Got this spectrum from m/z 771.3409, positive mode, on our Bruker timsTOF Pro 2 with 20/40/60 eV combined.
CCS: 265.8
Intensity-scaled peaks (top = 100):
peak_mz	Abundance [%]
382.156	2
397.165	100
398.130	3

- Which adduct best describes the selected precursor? [2M+Na]+
- neutral_monoisotopic_mass: 374.1754
- Proposed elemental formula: C19H23FN4O3
- Which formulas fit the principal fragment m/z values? 397.165 C19H23FN4NaO3+
- Note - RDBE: 10
